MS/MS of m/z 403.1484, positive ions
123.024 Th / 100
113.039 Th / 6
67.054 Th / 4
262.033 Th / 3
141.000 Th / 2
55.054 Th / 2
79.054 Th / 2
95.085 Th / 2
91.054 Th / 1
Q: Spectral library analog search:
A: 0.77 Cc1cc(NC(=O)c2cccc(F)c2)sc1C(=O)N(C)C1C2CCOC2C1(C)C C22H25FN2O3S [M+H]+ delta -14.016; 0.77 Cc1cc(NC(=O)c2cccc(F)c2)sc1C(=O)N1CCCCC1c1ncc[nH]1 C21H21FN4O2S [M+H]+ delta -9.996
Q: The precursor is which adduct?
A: [M+H]+
Q: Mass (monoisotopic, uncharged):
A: 402.1413
Q: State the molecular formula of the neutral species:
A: C21H23FN2O3S
Q: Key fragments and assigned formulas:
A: 262.033 C13H9FNO2S+, 123.024 C7H4FO+, 67.054 C5H7+
Q: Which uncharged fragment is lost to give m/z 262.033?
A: C8H15NO
Q: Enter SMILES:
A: Cc1cc(NC(=O)c2cccc(F)c2)sc1C(=O)N1CC(C2CCOCC2)C1
Q: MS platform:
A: Orbitrap ID-X
Q: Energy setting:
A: NCE 60
